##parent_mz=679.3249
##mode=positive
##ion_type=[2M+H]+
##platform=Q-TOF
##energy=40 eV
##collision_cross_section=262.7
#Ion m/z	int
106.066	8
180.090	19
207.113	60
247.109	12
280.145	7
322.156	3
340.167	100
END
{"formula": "C19H21N3O3", "smiles": "c1cc(NC(=O)COC)ccc1NC1CCN(c2ccccc2)C1=O"}
